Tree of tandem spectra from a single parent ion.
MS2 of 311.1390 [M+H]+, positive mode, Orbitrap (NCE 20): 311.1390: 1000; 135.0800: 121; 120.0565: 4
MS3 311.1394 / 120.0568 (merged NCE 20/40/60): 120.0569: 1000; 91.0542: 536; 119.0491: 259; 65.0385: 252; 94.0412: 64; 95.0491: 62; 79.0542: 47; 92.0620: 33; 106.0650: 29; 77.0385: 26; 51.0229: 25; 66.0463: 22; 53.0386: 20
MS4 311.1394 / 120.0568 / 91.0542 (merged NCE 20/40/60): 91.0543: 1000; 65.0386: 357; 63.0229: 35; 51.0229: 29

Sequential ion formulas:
C18H19N2O3+, minus C10H11N2O2 gives C8H8O+, minus CHO gives C7H7+
{"formula": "C18H18N2O3", "smiles": "COc1ccc(CCNC(=O)c2cc3nc(C)ccc3o2)cc1"}
